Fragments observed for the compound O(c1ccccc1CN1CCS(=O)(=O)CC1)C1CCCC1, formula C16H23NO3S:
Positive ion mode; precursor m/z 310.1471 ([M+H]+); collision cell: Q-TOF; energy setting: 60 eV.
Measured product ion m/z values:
strong (>30%): 77.0393 [C6H5+] 107.0498 [C7H7O+]
medium (5-30%): 79.0549 [C6H7+]
CCS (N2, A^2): 170.7
